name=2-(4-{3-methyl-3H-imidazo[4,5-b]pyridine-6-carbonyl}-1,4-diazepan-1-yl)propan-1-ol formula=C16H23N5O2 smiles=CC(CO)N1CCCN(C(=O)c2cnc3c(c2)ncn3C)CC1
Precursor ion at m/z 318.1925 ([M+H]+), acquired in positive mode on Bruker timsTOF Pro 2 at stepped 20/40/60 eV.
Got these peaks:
peakList = [(78.0340, 20, "C5H4N+"), (91.0295, 59), (105.0450, 61, "C6H5N2+"), (132.0561, 623, "C7H6N3+"), (160.0513, 1000, "C8H6N3O+"), (217.1090, 109, "C11H13N4O+"), (218.0935, 23), (318.1932, 673, "C16H24N5O2+")]
